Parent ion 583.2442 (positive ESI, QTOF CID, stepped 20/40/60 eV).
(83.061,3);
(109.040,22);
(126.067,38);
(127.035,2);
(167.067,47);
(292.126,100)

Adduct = [2M+H]+
Formula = C15H15F2N3O
Name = N-[(1R)-5,7-difluoro-1,2,3,4-tetrahydronaphthalen-1-yl]-1-methyl-1H-pyrazole-4-carboxamide
Smiles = Cn1cc(C(=O)NC2CCCc3c(F)cc(F)cc32)cn1
